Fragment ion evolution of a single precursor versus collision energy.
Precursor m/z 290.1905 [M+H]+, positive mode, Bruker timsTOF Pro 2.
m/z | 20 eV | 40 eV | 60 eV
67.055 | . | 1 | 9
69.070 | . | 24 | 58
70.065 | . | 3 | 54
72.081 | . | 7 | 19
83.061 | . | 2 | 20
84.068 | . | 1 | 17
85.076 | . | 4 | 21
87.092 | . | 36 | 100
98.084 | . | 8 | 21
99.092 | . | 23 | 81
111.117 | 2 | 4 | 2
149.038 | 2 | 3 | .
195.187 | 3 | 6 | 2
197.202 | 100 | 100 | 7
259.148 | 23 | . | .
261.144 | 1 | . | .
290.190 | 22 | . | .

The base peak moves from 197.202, C12H25N2+, at the lowest energy to 87.092, C4H11N2+, at the highest.
- Note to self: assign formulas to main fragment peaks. 259.148 C12H23N2O2S+, 197.202 C12H25N2+, 99.092 C5H11N2+, 98.084 C5H10N2+, 87.092 C4H11N2+, 85.076 C4H9N2+, 84.068 C4H8N2+, 83.061 C4H7N2+
- Molecular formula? C13H27N3O2S
- Elucidated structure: CNS(=O)(=O)N1CCN(CC2CCCCCC2)CC1
